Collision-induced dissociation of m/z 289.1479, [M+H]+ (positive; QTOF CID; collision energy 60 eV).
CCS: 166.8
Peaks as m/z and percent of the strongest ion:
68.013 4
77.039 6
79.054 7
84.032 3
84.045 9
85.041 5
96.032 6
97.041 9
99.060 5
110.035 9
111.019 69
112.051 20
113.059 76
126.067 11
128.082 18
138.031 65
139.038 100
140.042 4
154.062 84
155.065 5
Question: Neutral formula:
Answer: C12H18F2N4O2
Question: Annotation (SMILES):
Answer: COc1cc(NC(=O)NCC2CCCC2(F)F)nn1C
